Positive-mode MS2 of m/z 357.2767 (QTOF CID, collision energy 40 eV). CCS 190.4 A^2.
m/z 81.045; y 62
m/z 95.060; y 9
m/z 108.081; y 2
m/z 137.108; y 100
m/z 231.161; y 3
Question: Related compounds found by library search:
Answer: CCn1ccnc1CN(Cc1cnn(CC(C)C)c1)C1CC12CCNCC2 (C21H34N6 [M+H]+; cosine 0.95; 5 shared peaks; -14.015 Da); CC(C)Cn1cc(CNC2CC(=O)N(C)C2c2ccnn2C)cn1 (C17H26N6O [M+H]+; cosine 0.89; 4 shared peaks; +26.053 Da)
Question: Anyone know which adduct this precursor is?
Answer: [M+H]+
Question: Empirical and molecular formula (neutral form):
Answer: C20H32N6
Question: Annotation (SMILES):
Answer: CC(C)Cn1cc(CN(Cc2nccn2C)C2CC23CCNCC3)cn1
